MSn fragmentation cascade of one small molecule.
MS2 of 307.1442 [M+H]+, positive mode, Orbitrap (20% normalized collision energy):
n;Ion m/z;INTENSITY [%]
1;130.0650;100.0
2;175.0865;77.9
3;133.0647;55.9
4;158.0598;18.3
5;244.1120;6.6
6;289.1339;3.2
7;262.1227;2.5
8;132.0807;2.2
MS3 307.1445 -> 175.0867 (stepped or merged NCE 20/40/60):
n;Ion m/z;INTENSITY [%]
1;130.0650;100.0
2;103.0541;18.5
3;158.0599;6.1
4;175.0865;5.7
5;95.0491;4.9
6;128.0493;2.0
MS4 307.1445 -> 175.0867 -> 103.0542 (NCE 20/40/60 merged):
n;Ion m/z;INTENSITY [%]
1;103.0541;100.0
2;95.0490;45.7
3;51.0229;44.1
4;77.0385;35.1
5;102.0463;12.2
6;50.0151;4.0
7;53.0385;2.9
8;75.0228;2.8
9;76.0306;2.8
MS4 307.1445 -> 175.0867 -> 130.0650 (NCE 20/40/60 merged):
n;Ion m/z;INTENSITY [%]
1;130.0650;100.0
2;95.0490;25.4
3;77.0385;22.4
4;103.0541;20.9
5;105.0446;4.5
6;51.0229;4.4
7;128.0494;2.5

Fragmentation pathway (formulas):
C19H19N2O2+ -(C9H8O)-> C10H11N2O+ -(C2H4N2O)-> C8H7+
C19H19N2O2+ -(C9H8O)-> C10H11N2O+ -(CH3NO)-> C9H8N+
Formula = C19H18N2O2
Name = N-[(1R,2S)-2-hydroxy-2,3-dihydro-1H-inden-1-yl]-2-(1H-indol-3-yl)acetamide
Smiles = O=C(Cc1c[nH]c2ccccc12)NC1c2ccccc2CC1O
